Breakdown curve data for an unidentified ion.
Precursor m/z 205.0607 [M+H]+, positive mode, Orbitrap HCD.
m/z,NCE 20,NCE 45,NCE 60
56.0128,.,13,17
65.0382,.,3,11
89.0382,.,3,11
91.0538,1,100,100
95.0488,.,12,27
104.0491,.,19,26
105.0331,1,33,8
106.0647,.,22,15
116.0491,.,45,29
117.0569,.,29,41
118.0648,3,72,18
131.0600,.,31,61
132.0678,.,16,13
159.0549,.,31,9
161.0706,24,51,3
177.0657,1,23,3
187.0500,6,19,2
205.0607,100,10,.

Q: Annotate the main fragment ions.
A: 187.0500 C10H7N2O2+; 177.0657 C9H9N2O2+; 161.0706 C9H9N2O+; 159.0549 C9H7N2O+; 132.0678 C8H8N2+; 131.0600 C8H7N2+; 105.0331 C7H5O+; 95.0488 C6H7O+
Q: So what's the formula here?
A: C10H8N2O3
Q: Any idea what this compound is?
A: 4-(2-oxo-2,3-dihydro-1H-imidazol-1-yl)benzoic acid
Q: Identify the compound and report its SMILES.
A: O=C(O)c1ccc(-n2cc[nH]c2=O)cc1
